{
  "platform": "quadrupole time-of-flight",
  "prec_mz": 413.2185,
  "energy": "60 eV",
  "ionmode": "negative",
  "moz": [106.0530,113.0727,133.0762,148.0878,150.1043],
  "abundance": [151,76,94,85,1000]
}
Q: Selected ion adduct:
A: [M+HCOO]-
Q: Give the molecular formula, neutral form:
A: C21H28N4O2
Q: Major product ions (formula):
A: 150.1043 C8H12N3-, 148.0878 C8H10N3-, 133.0762 C8H9N2-, 113.0727 C5H9N2O-
Q: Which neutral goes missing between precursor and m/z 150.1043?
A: C14H17NO4
Q: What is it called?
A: 2-methyl-N-{3-methyl-1-oxo-1-[4-(1H-pyrazol-5-yl)piperidin-1-yl]butan-2-yl}benzamide
Q: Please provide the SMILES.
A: N(C(=O)c1ccccc1C)C(C(=O)N1CCC(c2ccn[nH]2)CC1)C(C)C
